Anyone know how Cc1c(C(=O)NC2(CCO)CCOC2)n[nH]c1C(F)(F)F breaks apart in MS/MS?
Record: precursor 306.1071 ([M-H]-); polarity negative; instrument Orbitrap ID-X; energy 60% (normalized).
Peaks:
286.1010:39 149.0325:692[C5H4F3N2-] 144.0324:52 129.0264:592[C5H3F2N2-] 109.0201:155[C5H2FN2-] 89.0139:61[C5HN2-] 79.0296:999[C4H3N2-] 75.9998:154 68.9952:198[CF3-] 65.0139:71 41.9981:68[CNO-]
